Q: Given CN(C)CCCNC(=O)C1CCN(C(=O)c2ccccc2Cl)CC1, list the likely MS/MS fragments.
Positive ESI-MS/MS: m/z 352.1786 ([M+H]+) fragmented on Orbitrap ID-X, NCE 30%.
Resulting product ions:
307.121 100
352.178 13
138.995 13
250.063 5
249.079 4
86.096 4
152.107 3
222.068 3
